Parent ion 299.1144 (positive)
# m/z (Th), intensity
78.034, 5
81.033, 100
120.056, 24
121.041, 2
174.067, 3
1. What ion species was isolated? [M+H]+
2. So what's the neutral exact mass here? 298.1066
3. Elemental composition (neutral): C15H14N4O3
4. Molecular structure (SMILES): O=C(CCc1nc(-c2ccccn2)no1)NCc1ccco1
5. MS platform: Bruker timsTOF Pro 2
6. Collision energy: 40 eV
7. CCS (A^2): 169.1
